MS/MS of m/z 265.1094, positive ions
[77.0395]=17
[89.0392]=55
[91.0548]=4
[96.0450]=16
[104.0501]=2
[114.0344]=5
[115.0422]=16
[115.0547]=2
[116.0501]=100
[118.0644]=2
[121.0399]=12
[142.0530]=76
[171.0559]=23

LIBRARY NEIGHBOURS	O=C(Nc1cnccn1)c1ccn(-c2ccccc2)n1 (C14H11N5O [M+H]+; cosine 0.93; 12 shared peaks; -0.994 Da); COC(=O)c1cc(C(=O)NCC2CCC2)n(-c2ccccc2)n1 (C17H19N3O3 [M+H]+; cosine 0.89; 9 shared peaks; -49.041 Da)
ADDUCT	[M+H]+
CANDIDATE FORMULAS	C13H17N2O2P (-2.4 ppm), C15H12N4O (+3.8 ppm), C9H14F2N4O3 (-4.8 ppm), C7H16N6O3S (+6.3 ppm); 23 CHNOPSFCl formulas within 10 ppm
FORMULA	C15H12N4O
NAME	1-phenyl-N-(pyridin-4-yl)-1H-pyrazole-3-carboxamide
SMILES	O=C(Nc1ccncc1)c1ccn(-c2ccccc2)n1
INSTRUMENT	Bruker timsTOF Pro 2
COLLISION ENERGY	60 eV
